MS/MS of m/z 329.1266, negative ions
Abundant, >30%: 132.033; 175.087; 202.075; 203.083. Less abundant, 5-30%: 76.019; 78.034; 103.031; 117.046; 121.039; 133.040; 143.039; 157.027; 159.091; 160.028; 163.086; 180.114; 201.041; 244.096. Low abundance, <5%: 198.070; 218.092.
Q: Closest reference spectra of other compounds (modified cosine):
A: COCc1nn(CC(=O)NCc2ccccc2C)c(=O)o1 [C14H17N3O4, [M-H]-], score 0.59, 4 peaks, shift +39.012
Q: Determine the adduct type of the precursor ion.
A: [M-H]-
Q: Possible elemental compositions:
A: C17H14N8 (-0.8 ppm), C16H18N4O4 (+3.2 ppm), C14H20F2N4OS (+3.9 ppm), C16H18F4N2O (-5.0 ppm), C12H24ClFN2O5 (-5.8 ppm); 56 CHNOPSFCl formulas within 10 ppm
Q: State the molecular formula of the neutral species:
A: C16H18N4O4
Q: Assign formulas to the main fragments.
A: 203.083 C11H11N2O2-, 202.075 C11H10N2O2-, 201.041 C9H5N4O2-, 175.087 C10H11N2O-, 132.033 C7H4N2O-, 117.046 C7H5N2-, 78.034 C5H4N-, 76.019 C5H2N-
Q: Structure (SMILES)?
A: CC(C)C(NC(=O)c1cncc(C(=O)O)c1)c1nc(C2CC2)no1
Q: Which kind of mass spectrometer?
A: Bruker timsTOF Pro 2
Q: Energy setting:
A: 40 eV
Q: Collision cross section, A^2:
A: 200.7
